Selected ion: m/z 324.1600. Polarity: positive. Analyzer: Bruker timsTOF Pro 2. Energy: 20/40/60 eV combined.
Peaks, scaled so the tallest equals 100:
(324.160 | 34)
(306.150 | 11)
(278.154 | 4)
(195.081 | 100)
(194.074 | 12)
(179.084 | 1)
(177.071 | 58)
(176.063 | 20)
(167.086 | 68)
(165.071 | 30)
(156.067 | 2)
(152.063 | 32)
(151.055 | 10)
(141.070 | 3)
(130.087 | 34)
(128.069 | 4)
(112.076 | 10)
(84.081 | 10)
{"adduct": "[M+H]+", "neutral_mass": "323.1521", "fragments": "195.081 C14H11O+; 177.071 C14H9+; 167.086 C13H11+", "diagnostic_ions": "84.081 = tetrahydropyridinium (piperidine type)", "formula": "C20H21NO3", "groups": "carboxylic acid; amide; benzene ring; piperidine", "smiles": "O=C(O)C1CCCN(C(=O)C2CC2c2ccc3ccccc3c2)C1"}
